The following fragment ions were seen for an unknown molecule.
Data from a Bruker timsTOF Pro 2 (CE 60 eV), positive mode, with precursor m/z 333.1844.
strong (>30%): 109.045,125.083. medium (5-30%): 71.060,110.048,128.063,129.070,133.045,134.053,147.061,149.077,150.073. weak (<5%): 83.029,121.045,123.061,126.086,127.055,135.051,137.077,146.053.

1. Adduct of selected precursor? [M+H]+
2. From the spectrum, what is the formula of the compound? C16H21FN6O
3. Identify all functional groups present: aniline nitrogen; urea; benzene ring; aryl fluoride
4. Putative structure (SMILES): CC1c2ccc(F)cc2CCN1C(=O)NCc1nnc(N(C)C)[nH]1
